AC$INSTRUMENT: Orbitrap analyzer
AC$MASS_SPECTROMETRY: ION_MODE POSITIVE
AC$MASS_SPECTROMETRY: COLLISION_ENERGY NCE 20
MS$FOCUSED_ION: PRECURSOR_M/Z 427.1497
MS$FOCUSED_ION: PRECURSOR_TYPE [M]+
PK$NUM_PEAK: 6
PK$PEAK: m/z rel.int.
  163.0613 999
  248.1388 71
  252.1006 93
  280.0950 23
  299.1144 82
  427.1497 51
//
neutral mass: 427.1492
formula: C20H21N5O6
rdbe: 13
smiles: Nc1nc(=O)c2c(CCc3ccc(C(=O)NC(CCC(=O)O)C(=O)O)cc3)c[nH]c2[nH]1
